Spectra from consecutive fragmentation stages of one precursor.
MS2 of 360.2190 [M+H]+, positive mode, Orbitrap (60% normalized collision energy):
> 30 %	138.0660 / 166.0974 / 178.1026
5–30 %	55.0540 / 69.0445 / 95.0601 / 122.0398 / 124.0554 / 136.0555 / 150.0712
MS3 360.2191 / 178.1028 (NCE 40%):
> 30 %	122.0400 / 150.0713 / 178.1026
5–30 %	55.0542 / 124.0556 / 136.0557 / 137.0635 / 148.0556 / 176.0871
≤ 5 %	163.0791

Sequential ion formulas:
C19H27FN5O+, minus C8H14N4O gives C11H13FN+
What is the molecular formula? C19H26FN5O. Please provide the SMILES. N1(c2ccccc2F)CCCC(NC(=O)Nc2c(C)nn(CC)c2C)C1.
